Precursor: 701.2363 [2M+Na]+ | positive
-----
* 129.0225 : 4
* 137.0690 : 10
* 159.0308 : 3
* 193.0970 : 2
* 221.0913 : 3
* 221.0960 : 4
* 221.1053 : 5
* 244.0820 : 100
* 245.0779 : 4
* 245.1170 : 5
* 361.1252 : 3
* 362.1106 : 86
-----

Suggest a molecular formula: C18H17N3O4
Fragment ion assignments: 362.1106 C18H17N3NaO4+; 221.0913 C11H13N2O3+; 137.0690 C5H10N2NaO+
Structure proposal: CNC(=O)C1CN(C(=O)c2ccc(COc3ccccc3C#N)o2)C1
Which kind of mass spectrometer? Bruker timsTOF Pro 2
Collision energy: 60 eV
Collision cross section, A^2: 251.4
